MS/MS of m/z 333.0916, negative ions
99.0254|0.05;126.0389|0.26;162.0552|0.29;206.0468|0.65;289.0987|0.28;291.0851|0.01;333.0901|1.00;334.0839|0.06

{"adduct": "[M-H]-", "neutral_mass": "334.0987", "formula": "C16H18N2O4S", "fragments": "289.0987 C15H17N2O2S-, 206.0468 C10H8NO4-, 162.0552 C9H8NO2-, 126.0389 C6H8NS-, 99.0254 C8H3-", "smiles": "COCc1cc(NC(=O)c2scnc2C(C)C)cc(C(=O)O)c1", "instrument": "Bruker timsTOF Pro 2", "collision_energy": "20 eV", "ccs": "205.3"}
